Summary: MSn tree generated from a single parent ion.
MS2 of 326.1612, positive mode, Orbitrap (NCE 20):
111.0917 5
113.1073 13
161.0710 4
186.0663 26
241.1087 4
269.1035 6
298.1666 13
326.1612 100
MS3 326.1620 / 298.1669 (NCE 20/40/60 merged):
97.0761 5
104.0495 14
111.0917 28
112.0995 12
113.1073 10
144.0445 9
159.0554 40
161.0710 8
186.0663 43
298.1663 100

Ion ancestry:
C17H20N5O2+, minus CO gives C16H20N5O+
ADDUCT: [M+H]+
FORMULA: C17H19N5O2
SMILES: Cc1ccc(-n2cnnc2)c(C(=O)N2CCN(C3CC3)C(=O)C2)c1
